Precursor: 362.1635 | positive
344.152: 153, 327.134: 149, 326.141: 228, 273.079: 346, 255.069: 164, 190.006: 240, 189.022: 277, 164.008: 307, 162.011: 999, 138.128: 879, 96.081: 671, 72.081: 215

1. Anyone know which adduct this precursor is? [M+H]+
2. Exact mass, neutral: 361.1557
3. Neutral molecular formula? C19H24ClN3O2
4. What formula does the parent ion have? C19H25ClN3O2+
5. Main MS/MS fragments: 273.079 C15H14ClN2O+; 189.022 C10H6ClN2+; 162.011 C9H5ClN+; 138.128 C9H16N+; 96.081 C6H10N+
6. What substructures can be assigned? amide, alcohol, tertiary amine, benzene ring, pyridine, piperidine, aryl chloride
7. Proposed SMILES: CC(C)N1CCC(O)(CNC(=O)c2ccc3ccc(Cl)cc3n2)CC1
8. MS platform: Bruker timsTOF Pro 2
9. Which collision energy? 40 eV
10. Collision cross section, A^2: 194.5
